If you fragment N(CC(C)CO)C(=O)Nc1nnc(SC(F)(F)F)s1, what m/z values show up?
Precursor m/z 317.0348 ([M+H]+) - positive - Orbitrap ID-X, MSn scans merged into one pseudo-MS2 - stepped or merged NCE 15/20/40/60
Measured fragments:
55.0542,"196"
72.0807,"175"
73.9932,"150"
90.0912,"1000"
106.0210,"109"
132.9762,"179"
201.9714,"504"
227.9508,"152"
